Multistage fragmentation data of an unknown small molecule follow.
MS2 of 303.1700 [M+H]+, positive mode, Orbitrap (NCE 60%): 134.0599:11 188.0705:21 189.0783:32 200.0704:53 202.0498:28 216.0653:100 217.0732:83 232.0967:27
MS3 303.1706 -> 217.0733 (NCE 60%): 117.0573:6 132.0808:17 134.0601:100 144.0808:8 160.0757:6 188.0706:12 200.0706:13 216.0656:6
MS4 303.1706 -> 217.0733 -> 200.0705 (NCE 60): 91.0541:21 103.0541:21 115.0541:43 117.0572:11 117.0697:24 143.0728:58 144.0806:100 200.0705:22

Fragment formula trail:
C17H23N2O3+ -(C5H12N)-> C12H11NO3+ -(HO)-> C12H10NO2+
formula: C17H22N2O3
smiles: COc1ccc(OC)c2c(=O)c(CN3CCCC3)c(C)[nH]c12
